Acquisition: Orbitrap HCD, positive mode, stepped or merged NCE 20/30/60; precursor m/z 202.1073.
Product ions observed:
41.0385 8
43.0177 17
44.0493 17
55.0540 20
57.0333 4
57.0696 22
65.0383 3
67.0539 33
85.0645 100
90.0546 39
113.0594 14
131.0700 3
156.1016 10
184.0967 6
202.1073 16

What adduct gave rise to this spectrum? [M+H]+. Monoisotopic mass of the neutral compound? 201.1001. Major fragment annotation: 90.0546 C3H8NO2+, 85.0645 C5H9O+, 67.0539 C5H7+, 57.0696 C4H9+, 55.0540 C4H7+. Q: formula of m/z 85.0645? C5H9O+. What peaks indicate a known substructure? 57.0696 = butyl cation. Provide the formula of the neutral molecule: C9H15NO4. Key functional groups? carboxylic acid; amide. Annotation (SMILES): CC(NC(=O)C1CCOCC1)C(=O)O.
